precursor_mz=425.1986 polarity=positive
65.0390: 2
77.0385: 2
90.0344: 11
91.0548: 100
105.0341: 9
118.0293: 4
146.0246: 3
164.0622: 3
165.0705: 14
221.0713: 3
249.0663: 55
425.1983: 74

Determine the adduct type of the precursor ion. [M+H]+
Exact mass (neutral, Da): 424.1899
Formula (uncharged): C26H24N4O2
Top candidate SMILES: O=C(c1ccc(-c2nnc(-c3ccccc3)o2)cc1)N1CCN(Cc2ccccc2)CC1
MS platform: Bruker timsTOF Pro 2
CE: stepped 20/40/60 eV
Collision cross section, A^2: 222.6
